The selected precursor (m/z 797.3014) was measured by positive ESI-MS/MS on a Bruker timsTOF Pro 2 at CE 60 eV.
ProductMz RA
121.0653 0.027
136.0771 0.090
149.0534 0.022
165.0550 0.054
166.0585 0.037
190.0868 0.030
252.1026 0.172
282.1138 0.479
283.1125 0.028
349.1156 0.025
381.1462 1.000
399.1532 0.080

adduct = [2M+H]+
neutral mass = 398.1478
formula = C21H22N2O6
groups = carboxylic acid; amide; lactam; methoxy; benzene ring
smiles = COc1ccc(N2CC(C(=O)NCc3ccc(OC)c(C(=O)O)c3)CC2=O)cc1
